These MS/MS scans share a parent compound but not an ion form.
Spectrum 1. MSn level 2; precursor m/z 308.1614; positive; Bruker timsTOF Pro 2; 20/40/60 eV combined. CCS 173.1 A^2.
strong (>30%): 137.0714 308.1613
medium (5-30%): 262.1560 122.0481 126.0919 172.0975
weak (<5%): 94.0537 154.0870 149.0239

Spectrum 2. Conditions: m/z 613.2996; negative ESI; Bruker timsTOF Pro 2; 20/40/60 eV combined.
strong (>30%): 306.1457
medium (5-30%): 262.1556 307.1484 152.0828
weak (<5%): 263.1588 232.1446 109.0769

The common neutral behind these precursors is 307.1541 from 308.1614 as [M+H]+; 307.1534 from 613.2996 as [2M-H]-.
Which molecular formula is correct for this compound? C15H21N3O4. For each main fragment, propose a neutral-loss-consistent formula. from the [2M-H]- precursor, 306.1457 C15H20N3O4-; 262.1556 C14H20N3O2-; 152.0828 C7H10N3O-. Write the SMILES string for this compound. CC(C)c1cc(C(=O)N2CC3COCCC3(C(=O)O)C2)n[nH]1.
